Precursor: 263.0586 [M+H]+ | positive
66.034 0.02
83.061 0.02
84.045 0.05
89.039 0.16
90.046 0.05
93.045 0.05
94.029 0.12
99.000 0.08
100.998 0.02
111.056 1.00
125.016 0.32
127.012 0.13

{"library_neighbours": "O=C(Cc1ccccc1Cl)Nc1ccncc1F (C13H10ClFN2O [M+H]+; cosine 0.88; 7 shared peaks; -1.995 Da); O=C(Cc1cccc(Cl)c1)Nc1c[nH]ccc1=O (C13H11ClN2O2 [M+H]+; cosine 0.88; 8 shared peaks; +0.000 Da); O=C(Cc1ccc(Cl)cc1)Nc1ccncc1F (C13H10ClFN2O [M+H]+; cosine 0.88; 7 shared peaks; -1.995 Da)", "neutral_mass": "262.0509", "formula": "C13H11ClN2O2", "precursor_ion": "C13H12ClN2O2+", "diagnostic_ions": "125.016 = chlorobenzyl", "smiles": "O=C(Cc1ccc(Cl)cc1)Nc1cnccc1O", "instrument": "Bruker timsTOF Pro 2", "collision_energy": "60 eV", "ccs": "159.9"}
